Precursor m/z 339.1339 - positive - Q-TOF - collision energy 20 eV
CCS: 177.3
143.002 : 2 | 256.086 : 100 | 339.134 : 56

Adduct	[M+H]+
Formula	C14H19ClN6O2
Precursor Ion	C14H20ClN6O2+
Fragments	256.086 C11H15ClN3O2+
Smiles	COC1CC(Cn2ccc(N)n2)N(C(=O)c2nn(C)cc2Cl)C1
